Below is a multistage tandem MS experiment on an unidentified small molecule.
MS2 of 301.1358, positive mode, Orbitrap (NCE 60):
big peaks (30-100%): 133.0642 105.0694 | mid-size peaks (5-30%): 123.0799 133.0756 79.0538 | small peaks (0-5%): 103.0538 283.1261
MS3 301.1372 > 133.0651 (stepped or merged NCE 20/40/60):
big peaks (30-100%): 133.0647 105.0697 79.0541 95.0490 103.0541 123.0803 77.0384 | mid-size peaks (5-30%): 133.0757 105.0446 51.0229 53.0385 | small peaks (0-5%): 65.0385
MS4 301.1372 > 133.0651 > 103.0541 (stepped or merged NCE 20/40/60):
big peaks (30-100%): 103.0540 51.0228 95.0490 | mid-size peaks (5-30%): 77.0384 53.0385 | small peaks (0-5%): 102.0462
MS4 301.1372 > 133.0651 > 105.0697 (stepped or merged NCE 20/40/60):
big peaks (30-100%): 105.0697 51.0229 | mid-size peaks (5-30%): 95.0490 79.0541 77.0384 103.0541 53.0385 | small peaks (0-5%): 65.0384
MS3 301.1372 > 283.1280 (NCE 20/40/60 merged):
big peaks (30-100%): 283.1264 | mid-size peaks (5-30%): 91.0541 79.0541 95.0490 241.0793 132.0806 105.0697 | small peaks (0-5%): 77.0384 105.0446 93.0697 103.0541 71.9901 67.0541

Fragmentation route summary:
C17H21N2OS+ -(C8H12N2S)-> C9H9O+ -(CH2O)-> C8H7+
C17H21N2OS+ -(C8H12N2S)-> C9H9O+ -(CO)-> C8H9+
C17H21N2OS+ -(H2O)-> C17H19N2S+
{"adduct": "[M+H]+", "formula": "C17H20N2OS", "smiles": "Cc1cc(C)cc(C(=O)Nc2nc3c(s2)CC(C)CC3)c1"}
